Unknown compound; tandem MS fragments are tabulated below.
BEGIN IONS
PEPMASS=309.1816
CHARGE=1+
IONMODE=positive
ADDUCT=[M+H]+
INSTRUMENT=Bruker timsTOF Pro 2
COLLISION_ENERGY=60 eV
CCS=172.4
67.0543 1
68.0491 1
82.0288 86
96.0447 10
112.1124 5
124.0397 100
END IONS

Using [M+H]+, the arithmetic 309.1816 - 1.0073 gives 308.1743 Da for M.
Formula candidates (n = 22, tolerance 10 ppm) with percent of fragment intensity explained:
C17H20N6 -2.0 ppm, 51%
C16H24N2O4 +2.3 ppm, 100%
C14H21FN6O -5.7 ppm, 100%
C16H25ClN4 -8.0 ppm, 51%
Equal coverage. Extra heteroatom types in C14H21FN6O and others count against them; C16H24N2O4 stands (+2.3 ppm, RDBE 6).
Assign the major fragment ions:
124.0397 C6H6NO2+, loss of C10H19NO2
112.1124 C7H14N+, loss of C9H11NO4
96.0447 C5H6NO+, loss of C11H19NO3
82.0288 C4H4NO+, loss of C12H21NO3
Compound: ethyl 1-(2,5-dimethyl-1,3-oxazole-4-carbonyl)-2-propylpyrrolidine-2-carboxylate. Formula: C16H24N2O4. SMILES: CCCC1(C(=O)OCC)CCCN1C(=O)c1nc(C)oc1C.
